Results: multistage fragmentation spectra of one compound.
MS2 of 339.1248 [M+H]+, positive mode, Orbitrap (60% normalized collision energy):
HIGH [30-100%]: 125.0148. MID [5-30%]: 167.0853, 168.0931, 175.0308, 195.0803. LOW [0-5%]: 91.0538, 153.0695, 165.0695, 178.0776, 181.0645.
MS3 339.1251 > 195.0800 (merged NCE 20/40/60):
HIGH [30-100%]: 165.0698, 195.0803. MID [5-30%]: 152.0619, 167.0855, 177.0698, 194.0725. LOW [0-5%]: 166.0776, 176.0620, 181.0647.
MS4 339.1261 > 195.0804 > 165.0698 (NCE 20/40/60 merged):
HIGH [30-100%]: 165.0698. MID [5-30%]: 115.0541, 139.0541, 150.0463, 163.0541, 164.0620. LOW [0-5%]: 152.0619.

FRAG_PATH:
C20H20ClN2O+ -(C6H9ClN2)-> C14H11O+ -(CH2O)-> C13H9+
FORMULA: C20H19ClN2O
SMILES: Clc1ccccc1COc1cccc(CNCc2cccnc2)c1
NAME: N-{3-[(2-chlorobenzyl)oxy]benzyl}-N-(3-pyridinylmethyl)amine
